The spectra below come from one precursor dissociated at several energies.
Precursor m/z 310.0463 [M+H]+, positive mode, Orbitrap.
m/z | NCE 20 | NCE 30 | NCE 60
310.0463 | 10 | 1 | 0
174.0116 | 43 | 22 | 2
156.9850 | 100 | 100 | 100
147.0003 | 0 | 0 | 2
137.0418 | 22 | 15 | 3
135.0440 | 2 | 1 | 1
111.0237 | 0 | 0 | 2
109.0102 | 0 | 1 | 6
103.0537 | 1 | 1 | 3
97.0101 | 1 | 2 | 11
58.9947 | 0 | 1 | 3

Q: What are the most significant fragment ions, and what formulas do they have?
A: 174.0116 C7H6ClFNO+, 156.9850 C7H3ClFO+, 137.0418 C8H9S+, 97.0101 C5H5S+
Q: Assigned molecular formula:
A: C15H13ClFNOS
Q: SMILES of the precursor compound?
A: O=C(NCC1(c2ccsc2)CC1)c1ccc(F)cc1Cl
